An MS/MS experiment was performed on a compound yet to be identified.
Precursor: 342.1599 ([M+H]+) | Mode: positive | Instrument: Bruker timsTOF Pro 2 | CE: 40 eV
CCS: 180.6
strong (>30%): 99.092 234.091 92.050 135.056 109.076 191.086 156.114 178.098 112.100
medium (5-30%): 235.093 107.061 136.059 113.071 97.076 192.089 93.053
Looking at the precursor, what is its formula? C14H24N5O3S+. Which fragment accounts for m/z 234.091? C8H16N3O3S+. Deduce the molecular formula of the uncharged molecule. C14H23N5O3S. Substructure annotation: tertiary amine, sulfonamide, urea, pyridine, piperazine. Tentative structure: CS(=O)(=O)N1CCN(CCNC(=O)NCc2ccccn2)CC1. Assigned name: 3-[2-(4-methanesulfonylpiperazin-1-yl)ethyl]-1-[(pyridin-2-yl)methyl]urea.
